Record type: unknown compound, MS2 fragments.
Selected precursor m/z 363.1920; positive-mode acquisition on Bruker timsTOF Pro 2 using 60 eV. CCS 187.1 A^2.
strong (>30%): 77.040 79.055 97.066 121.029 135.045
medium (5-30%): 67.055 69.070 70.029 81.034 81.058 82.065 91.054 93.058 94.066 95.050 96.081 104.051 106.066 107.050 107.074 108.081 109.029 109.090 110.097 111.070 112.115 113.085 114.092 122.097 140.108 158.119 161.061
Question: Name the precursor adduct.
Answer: [M+H]+
Question: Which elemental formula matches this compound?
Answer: C19H26N2O5
Question: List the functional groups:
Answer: urea; benzene ring; morpholine
Question: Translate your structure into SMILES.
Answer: O=C(NCCC1COc2ccccc2O1)N1CCOC2(CCOCC2)C1
